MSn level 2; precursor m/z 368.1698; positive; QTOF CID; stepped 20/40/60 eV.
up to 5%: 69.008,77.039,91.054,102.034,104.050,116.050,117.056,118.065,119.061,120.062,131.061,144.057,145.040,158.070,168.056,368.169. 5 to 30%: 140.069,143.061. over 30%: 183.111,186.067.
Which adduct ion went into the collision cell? [M+H]+. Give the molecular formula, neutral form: C17H20F3N5O. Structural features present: tertiary amine; urea; benzene ring; piperazine; pyrazole; trifluoromethyl. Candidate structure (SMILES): CC(N1CCN(C(=O)Nc2ccn(-c3ccccc3)n2)CC1)C(F)(F)F.
